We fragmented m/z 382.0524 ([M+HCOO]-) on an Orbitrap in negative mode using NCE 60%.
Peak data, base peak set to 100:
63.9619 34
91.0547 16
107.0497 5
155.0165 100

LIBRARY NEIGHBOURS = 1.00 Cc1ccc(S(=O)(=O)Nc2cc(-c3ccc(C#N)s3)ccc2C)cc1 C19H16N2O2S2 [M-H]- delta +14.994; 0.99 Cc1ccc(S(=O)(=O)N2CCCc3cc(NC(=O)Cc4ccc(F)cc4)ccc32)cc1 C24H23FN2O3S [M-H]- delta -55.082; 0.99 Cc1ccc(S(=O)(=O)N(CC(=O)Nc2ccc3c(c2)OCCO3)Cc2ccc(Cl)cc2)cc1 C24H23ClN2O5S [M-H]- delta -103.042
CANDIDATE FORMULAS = C16H16ClNO3S (+0.8 ppm), C22H8FNO2 (+0.9 ppm), C16H14Cl2FN3 (-2.0 ppm), C10H11N9OS2 (+4.2 ppm); 45 CHNOPSFCl formulas within 5 ppm
FORMULA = C16H16ClNO3S
FRAGMENTS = 155.0165 C7H7O2S-, 91.0547 C7H7-, 63.9619 O2S-
GROUPS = amide; sulfone; benzene ring; aryl chloride
SMILES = Cc1ccc(S(=O)(=O)CCC(=O)Nc2ccc(Cl)cc2)cc1
